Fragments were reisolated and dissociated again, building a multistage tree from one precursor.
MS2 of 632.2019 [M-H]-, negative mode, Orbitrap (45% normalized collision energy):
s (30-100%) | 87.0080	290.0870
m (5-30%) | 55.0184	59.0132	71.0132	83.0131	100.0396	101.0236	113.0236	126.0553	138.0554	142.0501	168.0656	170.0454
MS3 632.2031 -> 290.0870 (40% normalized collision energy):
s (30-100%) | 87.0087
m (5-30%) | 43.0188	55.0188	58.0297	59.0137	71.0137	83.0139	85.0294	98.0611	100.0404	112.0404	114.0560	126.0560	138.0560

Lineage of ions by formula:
C23H38NO19- -(C12H22O11)-> C11H16NO8-
{"formula": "C23H39NO19", "smiles": "CC(=O)NC1C(O)CC(OC2C(O)C(CO)OC(OC(C(O)CO)C(O)C(O)C=O)C2O)(C(=O)O)OC1C(O)C(O)CO", "name": "3'-Sialyllactose"}
